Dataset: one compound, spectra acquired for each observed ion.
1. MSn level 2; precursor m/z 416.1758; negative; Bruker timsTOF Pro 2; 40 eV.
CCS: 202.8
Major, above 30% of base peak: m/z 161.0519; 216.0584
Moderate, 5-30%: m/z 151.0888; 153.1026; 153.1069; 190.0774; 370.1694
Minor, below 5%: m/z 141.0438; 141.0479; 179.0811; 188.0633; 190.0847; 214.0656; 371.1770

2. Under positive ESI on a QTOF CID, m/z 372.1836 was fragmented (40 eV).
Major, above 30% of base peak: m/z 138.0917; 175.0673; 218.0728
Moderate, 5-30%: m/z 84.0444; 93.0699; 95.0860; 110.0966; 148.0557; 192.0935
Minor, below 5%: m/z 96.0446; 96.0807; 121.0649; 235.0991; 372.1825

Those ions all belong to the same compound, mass 371.1776 from 416.1758 as [M+HCOO]-; 371.1763 from 372.1836 as [M+H]+.
Question: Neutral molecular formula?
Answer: C19H22FN5O2
Question: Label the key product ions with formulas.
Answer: from the [M+H]+ precursor, 218.0728 C11H9FN3O+, 192.0935 C10H11FN3+, 175.0673 C10H8FN2+, 138.0917 C8H12NO+, 110.0966 C7H12N+
Question: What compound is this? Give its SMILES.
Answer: N(Cc1ccc(-n2ccnc2)c(F)c1)C(=O)NC1CCC(=O)NC1C1CC1
